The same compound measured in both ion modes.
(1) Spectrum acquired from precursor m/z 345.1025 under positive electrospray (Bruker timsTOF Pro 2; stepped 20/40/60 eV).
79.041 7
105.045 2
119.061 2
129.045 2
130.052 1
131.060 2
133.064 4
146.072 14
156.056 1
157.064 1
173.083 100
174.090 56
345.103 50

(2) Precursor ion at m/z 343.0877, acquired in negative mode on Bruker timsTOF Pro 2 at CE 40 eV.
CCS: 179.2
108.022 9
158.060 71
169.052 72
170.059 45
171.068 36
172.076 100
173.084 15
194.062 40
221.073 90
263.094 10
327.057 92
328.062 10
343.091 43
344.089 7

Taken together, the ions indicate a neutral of 344.0952 from 345.1025 as [M+H]+, 344.0950 from 343.0877 as [M-H]-.
Question: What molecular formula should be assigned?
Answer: C16H16N4O3S
Question: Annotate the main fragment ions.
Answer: from the [M+H]+ precursor, 173.083 C9H9N4+, 146.072 C8H8N3+, 79.041 C5H5N+
Question: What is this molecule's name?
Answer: 2-methoxy-N-[1-methyl-3-(pyridin-4-yl)-1H-pyrazol-5-yl]benzene-1-sulfonamide
Question: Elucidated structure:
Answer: c1cccc(OC)c1S(=O)(=O)Nc1cc(-c2ccncc2)nn1C
